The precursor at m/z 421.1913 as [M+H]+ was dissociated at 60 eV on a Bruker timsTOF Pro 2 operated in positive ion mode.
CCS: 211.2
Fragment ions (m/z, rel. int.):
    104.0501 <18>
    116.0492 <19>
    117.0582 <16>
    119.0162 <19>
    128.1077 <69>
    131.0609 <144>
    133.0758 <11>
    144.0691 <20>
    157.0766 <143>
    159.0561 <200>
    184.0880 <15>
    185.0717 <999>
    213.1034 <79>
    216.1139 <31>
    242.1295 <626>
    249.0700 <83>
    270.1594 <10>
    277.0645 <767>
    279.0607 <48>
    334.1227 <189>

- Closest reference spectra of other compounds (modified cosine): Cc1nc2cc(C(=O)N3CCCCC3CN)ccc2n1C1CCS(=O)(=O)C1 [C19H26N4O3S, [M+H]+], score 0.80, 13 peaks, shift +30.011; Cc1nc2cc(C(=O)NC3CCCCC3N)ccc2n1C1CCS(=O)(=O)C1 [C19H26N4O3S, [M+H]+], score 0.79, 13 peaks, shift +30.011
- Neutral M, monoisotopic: 420.1831
- Proposed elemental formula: C20H28N4O4S
- Annotate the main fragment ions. 277.0645 C13H13N2O3S+, 242.1295 C14H16N3O+, 185.0717 C11H9N2O+
- Propose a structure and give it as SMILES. Cc1nc2cc(C(=O)NC(C)CN3CCOCC3)ccc2n1C1CCS(=O)(=O)C1
